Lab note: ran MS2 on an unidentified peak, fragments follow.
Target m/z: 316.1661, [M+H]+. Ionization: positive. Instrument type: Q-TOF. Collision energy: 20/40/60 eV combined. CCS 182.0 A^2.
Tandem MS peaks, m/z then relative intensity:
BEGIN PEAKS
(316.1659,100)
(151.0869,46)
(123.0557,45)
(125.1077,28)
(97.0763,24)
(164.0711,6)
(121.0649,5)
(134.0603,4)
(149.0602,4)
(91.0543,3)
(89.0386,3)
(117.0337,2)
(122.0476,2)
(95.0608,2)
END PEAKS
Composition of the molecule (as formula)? C17H21N3O3. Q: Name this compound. methyl 4-(1-ethyl-3,5-dimethyl-1H-pyrazole-4-amido)-3-methylbenzoate. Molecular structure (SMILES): CCn1nc(C)c(C(=O)Nc2ccc(C(=O)OC)cc2C)c1C.
